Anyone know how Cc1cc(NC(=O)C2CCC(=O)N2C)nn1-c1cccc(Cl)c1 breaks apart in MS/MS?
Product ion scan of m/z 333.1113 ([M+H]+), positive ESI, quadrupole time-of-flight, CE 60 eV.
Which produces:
[70.0659,6] C4H8N+
[98.0607,100] C5H8NO+
[110.9999,18] C6H4Cl+
[129.0568,3]
[130.0658,12]
[131.0735,9]
[132.0681,4]
[145.0770,5]
[146.0845,4]
[152.0267,26]
[155.0608,12] C10H7N2+
[156.0685,8] C10H8N2+
[164.0270,15]
[167.0380,7]
[169.0784,6]
[191.0377,9] C10H8ClN2+
[208.0639,10] C10H11ClN3+
[218.0486,9] C11H9ClN3+
[230.0493,6] C12H9ClN3+
[246.0799,15] C13H13ClN3+
